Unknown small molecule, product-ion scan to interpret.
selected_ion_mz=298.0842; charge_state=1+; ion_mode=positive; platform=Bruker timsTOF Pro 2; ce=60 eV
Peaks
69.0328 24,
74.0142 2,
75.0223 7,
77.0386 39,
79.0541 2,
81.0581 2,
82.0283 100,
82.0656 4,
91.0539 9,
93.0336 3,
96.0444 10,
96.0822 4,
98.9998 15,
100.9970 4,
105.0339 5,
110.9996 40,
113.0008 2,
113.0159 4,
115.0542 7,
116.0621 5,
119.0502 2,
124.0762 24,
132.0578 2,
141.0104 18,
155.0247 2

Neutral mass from [M+H]+: 298.0842 - 1.0073 = 297.0769 Da.
Taking C14H16ClNO4 from the 42 candidates at 10 ppm (+0.5 ppm error, RDBE 7).
Peak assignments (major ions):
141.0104 C7H6ClO+, loss of C7H11NO3
124.0762 C7H10NO+, loss of C7H7ClO3
110.9996 C6H4Cl+, loss of C8H13NO4
98.9998 C5H4Cl+, loss of C9H13NO4
96.0444 C5H6NO+, loss of C9H11ClO3
91.0539 C7H7+, loss of C7H10ClNO4
82.0283 C4H4NO+, loss of C10H13ClO3
77.0386 C6H5+, loss of C8H12ClNO4; phenyl
69.0328 C4H5O+, loss of C10H12ClNO3
Substructure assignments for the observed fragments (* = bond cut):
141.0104 *COc1ccccc1Cl
124.0762 *CCCC(=O)NC1(*)CC1
110.9996 *c1ccccc1Cl
96.0444 *CC(=O)NC1(*)CC1
The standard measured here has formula C14H16ClNO4 and structure O=C(CCCOc1ccccc1Cl)NC1(C(=O)O)CC1.
